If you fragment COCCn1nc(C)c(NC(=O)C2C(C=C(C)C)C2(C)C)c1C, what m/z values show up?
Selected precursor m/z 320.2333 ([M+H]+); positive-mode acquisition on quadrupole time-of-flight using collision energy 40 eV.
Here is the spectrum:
81.0701, 59 (C6H9+); 95.0611, 14 (C5H7N2+); 95.0858, 12 (C7H11+); 100.0762, 16 (C5H10NO+); 109.0649, 13 (C7H9O+); 109.1016, 11 (C8H13+)
110.0714, 11 (C5H8N3+); 111.0794, 14 (C7H11O+); 123.1172, 53 (C9H15+); 136.0875, 13 (C7H10N3+); 138.1032, 14 (C7H12N3+); 164.0827, 40 (C8H10N3O+)
168.1138, 100 (C8H14N3O+); 170.1282, 17 (C8H16N3O+); 196.1084, 34 (C9H14N3O2+); 264.1704, 13 (C14H22N3O2+)
